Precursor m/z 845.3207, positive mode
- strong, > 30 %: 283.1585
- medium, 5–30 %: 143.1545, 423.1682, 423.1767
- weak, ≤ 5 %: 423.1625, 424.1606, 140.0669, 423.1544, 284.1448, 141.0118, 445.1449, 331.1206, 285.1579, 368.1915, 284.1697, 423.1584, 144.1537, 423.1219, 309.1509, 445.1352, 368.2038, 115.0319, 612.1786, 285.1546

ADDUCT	[2M+H]+
FORMULA	C18H26N6O2S2
FRAGMENTS	143.1545 C8H19N2+; 141.0118 C5H5N2OS+
SMILES	Cc1csc(NC(=O)NCC2CCCC(CNC(=O)Nc3nc(C)cs3)C2)n1
INSTRUMENT	Bruker timsTOF Pro 2
COLLISION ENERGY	40 eV
CCS	278.5
